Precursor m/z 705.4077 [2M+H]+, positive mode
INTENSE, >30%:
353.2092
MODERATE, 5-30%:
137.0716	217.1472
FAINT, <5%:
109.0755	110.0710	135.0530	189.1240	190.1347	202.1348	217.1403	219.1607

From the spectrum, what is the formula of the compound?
C19H24N6O
Which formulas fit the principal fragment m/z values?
353.2092 C19H25N6O+; 137.0716 C7H9N2O+
Which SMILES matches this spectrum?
Cc1cc(C(=O)N2CC(c3nc(C4CC4)n[nH]3)C(C3CC3)C2)c(C)nn1
Q: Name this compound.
4-[(3R,4R)-3-cyclopropyl-4-(3-cyclopropyl-1H-1,2,4-triazol-5-yl)pyrrolidine-1-carbonyl]-3,6-dimethylpyridazine
MS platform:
Bruker timsTOF Pro 2
Which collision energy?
60 eV
CCS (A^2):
284.6
